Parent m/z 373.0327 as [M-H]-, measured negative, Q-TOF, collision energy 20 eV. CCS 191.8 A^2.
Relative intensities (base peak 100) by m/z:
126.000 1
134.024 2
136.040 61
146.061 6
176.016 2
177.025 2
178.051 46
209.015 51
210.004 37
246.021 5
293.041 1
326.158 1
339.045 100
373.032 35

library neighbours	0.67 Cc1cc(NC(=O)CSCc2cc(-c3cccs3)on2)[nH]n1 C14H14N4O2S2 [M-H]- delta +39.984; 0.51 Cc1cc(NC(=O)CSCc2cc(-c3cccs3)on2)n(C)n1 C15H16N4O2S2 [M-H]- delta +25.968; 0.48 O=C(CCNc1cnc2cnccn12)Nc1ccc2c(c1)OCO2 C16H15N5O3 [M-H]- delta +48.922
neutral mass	374.0395
candidate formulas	C11H19ClF4O3S2 (-0.1 ppm), C17H14N2O4S2 (+1.3 ppm), C13H10F3N4O4P (+2.1 ppm), C11H16FO11P (-3.9 ppm); 194 CHNOPSFCl formulas within 10 ppm
formula	C17H14N2O4S2
name	N-(1,3-dioxaindan-5-yl)-2-({[2-(furan-2-yl)-1,3-thiazol-4-yl]methyl}sulfanyl)acetamide
smiles	O=C(CSCc1csc(-c2ccco2)n1)Nc1ccc2c(c1)OCO2
